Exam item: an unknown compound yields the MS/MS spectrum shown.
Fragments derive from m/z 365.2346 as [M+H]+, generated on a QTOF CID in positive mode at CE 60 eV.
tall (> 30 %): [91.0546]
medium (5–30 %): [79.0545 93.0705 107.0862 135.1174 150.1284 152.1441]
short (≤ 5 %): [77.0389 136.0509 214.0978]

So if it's [M+H]+, the molecule itself is 365.2346 - 1.0073 = 364.2273 Da.
Formula: C22H28N4O, +2.8 ppm, RDBE 11 (one of 28 candidates at 10 ppm).
Identify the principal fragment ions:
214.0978 C12H12N3O+, loss of C10H17N
152.1441 C10H18N+, loss of C12H11N3O
150.1284 C10H16N+, loss of C12H13N3O
135.1174 C10H15+, loss of C12H14N4O
107.0862 C8H11+, loss of C14H18N4O
93.0705 C7H9+, loss of C15H20N4O
91.0546 C7H7+, loss of C15H22N4O; benzyl/tropylium
79.0545 C6H7+, loss of C16H22N4O
77.0389 C6H5+, loss of C16H24N4O; phenyl
Verdict: c1(NC(=O)N2CC3CC4CC(C3)CC2C4)cc(C)nn1Cc1ccccc1 (formula C22H28N4O).
